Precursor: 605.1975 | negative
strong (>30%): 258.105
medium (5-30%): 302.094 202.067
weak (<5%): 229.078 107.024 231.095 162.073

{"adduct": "[2M-H]-", "neutral_mass": "303.1019", "formula": "C15H14FN3O3", "smiles": "Cn1cc(C(=O)N2CCc3cc(F)c(C(=O)O)cc3C2)cn1", "instrument": "Bruker timsTOF Pro 2", "collision_energy": "40 eV", "ccs": "243.0"}
